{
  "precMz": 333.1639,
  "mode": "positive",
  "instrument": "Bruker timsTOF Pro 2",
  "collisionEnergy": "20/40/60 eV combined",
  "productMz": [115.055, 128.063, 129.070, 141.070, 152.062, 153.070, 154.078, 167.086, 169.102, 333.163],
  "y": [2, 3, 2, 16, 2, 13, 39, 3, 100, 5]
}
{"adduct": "[M+H]+", "neutral_mass": "332.1558", "precursor_ion": "C18H25N2O2S+", "fragments": "169.102 C13H13+; 154.078 C12H10+; 153.070 C12H9+; 141.070 C11H9+; 128.063 C10H8+", "formula": "C18H24N2O2S", "rdbe": "8", "groups": "tertiary amine; sulfonamide; benzene ring; piperidine", "smiles": "CCc1ccc2ccccc2c1CN1CCC(S(N)(=O)=O)CC1"}
